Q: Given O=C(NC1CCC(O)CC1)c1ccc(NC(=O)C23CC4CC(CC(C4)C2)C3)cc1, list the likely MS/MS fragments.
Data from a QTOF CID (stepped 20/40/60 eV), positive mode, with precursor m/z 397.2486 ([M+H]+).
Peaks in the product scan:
397.2498 ... 1.00
379.2369 ... 0.02
299.1763 ... 0.56
282.1493 ... 0.19
256.1703 ... 0.10
138.0553 ... 0.03
135.1175 ... 0.68
121.0290 ... 0.05
107.0861 ... 0.04
93.0704 ... 0.04
81.0699 ... 0.07
79.0541 ... 0.05
Collision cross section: 217.0
